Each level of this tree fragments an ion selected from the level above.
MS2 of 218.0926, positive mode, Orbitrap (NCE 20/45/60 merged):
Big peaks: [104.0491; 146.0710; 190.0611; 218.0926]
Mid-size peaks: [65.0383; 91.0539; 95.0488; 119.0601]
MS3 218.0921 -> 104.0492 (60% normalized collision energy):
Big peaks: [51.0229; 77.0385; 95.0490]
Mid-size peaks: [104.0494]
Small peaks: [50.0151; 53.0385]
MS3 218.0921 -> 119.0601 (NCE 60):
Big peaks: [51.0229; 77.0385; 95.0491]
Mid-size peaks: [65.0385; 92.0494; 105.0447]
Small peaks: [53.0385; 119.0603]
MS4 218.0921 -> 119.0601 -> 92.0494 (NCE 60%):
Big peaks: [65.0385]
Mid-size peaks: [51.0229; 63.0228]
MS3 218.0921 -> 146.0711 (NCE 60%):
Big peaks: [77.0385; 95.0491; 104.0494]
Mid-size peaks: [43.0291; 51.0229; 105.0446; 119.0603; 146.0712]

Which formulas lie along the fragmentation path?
C11H12N3O2+ -(C3H4O2)-> C8H8N3+
ADDUCT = [M+H]+
FORMULA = C11H11N3O2
SMILES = CCn1cnnc1-c1ccc(C(=O)O)cc1
